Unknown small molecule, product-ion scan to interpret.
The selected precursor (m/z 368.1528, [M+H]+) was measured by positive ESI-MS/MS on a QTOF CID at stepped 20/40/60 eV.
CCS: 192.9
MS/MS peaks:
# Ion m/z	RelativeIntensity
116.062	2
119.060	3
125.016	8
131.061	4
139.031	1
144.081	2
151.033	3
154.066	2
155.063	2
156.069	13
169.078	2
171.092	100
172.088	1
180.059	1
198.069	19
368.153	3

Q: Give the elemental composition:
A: C21H22ClN3O
Q: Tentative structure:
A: OC(Cc1cccc(Cl)c1)CN1CC=C(c2c[nH]c3ncccc23)CC1
